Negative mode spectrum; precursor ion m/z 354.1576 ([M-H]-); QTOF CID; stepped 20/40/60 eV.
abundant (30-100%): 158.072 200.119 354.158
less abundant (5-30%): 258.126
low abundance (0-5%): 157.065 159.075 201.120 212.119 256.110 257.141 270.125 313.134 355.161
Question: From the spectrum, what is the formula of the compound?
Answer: C18H21N5O3
Question: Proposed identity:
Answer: 2-[(3-methyl-1,2,4-oxadiazol-5-yl)methoxy]-N-[3-phenyl-1-(propan-2-yl)-1H-pyrazol-5-yl]acetamide
Question: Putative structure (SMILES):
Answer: Cc1noc(COCC(=O)Nc2cc(-c3ccccc3)nn2C(C)C)n1
